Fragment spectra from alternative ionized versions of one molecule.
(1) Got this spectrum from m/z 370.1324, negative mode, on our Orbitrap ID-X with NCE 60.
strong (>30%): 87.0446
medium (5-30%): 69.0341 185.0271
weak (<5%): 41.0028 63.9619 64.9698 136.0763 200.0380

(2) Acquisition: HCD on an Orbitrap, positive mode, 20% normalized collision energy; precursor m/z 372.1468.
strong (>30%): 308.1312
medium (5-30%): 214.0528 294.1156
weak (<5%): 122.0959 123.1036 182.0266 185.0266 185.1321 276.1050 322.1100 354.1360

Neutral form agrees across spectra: 371.1397 from 370.1324 as [M-H]-; 371.1395 from 372.1468 as [M+H]+.
{"formula": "C17H25NO6S", "fragments": "from the [M-H]- precursor, 185.0271 C8H9O3S-, 87.0446 C4H7O2-, 69.0341 C4H5O-", "smiles": "COCc1cccc(S(=O)(=O)N2CCC(O)(C(C)(C)C(=O)O)CC2)c1"}
